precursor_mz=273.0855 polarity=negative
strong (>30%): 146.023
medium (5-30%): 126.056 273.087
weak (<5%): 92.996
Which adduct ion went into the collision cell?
[M-H]-
What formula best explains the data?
C12H13F3N2O2
What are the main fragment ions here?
146.023 C6H3F3N-; 126.056 C6H8NO2-
Suggested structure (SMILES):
O=C(NCC(O)C1CC1)c1cccnc1C(F)(F)F
Instrument:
Bruker timsTOF Pro 2
Energy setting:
stepped 20/40/60 eV
CCS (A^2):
156.2
